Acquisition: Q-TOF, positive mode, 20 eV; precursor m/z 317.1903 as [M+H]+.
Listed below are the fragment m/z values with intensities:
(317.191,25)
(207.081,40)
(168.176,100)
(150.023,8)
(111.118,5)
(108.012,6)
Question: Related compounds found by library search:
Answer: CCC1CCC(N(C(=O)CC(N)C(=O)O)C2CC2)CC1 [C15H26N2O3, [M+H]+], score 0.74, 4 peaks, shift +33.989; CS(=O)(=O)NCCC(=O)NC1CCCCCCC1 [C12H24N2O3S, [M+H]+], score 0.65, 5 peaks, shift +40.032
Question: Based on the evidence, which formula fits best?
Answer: C15H28N2O3S
Question: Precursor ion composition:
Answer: C15H29N2O3S+
Question: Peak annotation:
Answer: 168.176 C11H22N+, 150.023 C4H8NO3S+, 111.118 C8H15+, 108.012 C2H6NO2S+
Question: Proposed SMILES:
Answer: O=S(C)(=O)NCCC(=O)N(C1CCC(CC)CC1)C1CC1
